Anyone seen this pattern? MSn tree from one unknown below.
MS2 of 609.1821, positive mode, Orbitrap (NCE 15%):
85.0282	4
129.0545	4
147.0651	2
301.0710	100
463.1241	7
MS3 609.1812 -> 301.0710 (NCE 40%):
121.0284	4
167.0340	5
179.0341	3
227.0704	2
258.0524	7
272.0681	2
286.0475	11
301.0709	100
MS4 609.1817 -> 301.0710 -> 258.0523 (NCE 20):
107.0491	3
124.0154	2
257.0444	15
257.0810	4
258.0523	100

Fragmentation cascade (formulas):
C28H33O15+ -(C12H20O9)-> C16H13O6+ -(C2H3O)-> C14H10O5+
{"adduct": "[M+H]+", "formula": "C28H32O15", "class": "Flavonoid glycosides", "smiles": "COc1ccc(-c2oc3cc(OC4OC(C)C(O)C(O)C4O)cc(O)c3c(=O)c2OC2OC(CO)C(O)C(O)C2O)cc1"}
